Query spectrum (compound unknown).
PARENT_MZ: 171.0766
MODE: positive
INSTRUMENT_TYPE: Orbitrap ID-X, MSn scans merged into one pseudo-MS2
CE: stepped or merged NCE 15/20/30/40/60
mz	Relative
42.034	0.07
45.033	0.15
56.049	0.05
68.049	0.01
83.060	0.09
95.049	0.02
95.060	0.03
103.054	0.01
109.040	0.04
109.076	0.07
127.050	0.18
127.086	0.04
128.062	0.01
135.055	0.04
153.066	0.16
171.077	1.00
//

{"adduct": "[M+H]+", "neutral_mass": "170.0691", "precursor_ion": "C7H11N2O3+", "fragments": "153.066 C7H9N2O2+; 127.050 C5H7N2O2+; 109.076 C6H9N2+; 83.060 C4H7N2+; 45.033 C2H5O+", "formula": "C7H10N2O3", "rdbe": "4", "groups": "carboxylic acid, alcohol, pyrazole", "smiles": "Cc1nn(CCO)cc1C(=O)O"}
